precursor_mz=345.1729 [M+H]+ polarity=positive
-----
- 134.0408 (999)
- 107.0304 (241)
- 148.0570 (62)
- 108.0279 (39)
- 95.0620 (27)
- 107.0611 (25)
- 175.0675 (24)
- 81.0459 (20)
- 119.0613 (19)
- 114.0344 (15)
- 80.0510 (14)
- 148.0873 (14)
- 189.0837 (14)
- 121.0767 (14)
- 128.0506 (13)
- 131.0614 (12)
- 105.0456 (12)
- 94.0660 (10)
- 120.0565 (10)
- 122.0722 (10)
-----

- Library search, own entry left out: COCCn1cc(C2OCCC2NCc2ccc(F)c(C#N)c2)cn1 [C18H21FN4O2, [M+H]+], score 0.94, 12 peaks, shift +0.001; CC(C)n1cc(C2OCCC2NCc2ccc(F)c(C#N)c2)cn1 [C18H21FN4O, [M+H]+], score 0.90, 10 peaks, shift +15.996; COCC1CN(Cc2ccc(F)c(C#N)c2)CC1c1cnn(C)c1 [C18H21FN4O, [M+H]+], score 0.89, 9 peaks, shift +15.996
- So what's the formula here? C18H21FN4O2
- Can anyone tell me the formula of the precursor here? C18H22FN4O2+
- Deduced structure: COCCn1cc(C2OCCC2NCc2cccc(C#N)c2F)cn1
- Which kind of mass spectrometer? Bruker timsTOF Pro 2
- Energy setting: 60 eV
- CCS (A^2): 175.3
